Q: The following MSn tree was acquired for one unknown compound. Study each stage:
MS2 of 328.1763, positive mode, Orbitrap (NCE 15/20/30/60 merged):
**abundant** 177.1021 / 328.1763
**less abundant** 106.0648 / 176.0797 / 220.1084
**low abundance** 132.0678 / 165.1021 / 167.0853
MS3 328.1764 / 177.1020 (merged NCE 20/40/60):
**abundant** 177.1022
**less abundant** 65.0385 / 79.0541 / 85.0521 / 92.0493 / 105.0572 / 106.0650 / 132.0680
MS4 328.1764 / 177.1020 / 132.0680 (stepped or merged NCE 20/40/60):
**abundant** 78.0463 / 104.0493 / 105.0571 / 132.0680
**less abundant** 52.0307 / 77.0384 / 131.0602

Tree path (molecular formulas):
C17H22N5O2+, minus C7H9N3O gives C10H13N2O+, minus C2H5O gives C8H8N2+
ADDUCT: [M+H]+
FORMULA: C17H21N5O2
SMILES: Cc1ncnc(C(=O)NCc2ccc(N3CCOCC3)nc2)c1C
